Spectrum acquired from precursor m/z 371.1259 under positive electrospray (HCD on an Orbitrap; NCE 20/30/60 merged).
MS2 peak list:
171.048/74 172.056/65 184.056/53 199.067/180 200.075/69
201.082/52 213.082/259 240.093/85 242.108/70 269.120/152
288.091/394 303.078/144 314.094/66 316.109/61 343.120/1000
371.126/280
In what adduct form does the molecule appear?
[M+H]+
Give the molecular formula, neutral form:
C17H15FN6O3
Name:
Tedizolid
Identify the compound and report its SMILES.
C1(=O)OC(CO)CN1c1ccc(-c2ccc(-c3nnn(C)n3)nc2)c(F)c1
